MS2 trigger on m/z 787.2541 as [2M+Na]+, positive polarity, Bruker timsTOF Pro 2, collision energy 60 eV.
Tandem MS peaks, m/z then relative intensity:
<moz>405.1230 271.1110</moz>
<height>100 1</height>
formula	C21H19FN2O4
smiles	n1(CCOc2ccc(F)cc2)nc(-c2ccc3c(c2)OCCCO3)ccc1=O
